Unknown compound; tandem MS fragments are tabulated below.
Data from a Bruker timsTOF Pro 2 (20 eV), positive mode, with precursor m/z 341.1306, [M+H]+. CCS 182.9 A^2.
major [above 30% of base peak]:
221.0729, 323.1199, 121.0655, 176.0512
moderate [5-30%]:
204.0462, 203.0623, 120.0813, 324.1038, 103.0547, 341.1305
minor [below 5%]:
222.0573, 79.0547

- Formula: C19H17FN2O3
- What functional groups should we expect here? amide; alcohol; benzene ring; aryl fluoride
- Tentative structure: O=C(Cc1coc(-c2ccc(F)cc2)n1)NC(CO)c1ccccc1
